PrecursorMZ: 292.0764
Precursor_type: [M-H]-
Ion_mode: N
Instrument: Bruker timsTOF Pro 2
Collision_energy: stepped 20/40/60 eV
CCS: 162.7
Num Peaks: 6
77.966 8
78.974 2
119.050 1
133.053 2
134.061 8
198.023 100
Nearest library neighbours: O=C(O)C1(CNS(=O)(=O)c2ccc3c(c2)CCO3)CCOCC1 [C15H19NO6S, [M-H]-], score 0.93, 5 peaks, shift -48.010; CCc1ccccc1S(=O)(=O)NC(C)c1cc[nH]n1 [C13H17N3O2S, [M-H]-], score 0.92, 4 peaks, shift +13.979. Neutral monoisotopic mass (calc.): 293.0834. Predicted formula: C13H15N3O3S. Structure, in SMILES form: CC(NS(=O)(=O)c1cccc2c1OCC2)c1cc[nH]n1.
